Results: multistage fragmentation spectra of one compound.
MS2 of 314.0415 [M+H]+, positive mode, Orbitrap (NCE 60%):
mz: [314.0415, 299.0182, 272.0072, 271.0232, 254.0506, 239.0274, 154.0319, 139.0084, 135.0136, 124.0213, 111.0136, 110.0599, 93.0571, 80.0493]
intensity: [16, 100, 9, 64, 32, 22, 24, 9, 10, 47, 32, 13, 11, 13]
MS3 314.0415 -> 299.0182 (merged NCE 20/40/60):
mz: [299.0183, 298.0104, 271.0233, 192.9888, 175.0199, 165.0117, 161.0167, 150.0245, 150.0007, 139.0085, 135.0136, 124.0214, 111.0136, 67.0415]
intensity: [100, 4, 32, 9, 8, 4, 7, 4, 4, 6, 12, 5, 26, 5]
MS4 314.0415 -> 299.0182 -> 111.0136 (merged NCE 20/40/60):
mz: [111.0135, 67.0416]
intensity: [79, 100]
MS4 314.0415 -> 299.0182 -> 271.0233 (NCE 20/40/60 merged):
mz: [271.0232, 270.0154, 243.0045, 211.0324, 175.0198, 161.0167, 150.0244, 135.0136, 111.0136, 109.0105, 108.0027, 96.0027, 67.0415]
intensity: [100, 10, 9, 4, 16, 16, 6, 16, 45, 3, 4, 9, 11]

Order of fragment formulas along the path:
C15H12N3OS2+ -(CH3)-> C14H9N3OS2+ -(CO)-> C13H9N3S2+
{"formula": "C15H11N3OS2", "class": "Organoheterocyclic compounds > Benzothiazoles", "smiles": "COc1ccc2nc(Nc3nc4ccccc4s3)sc2c1"}
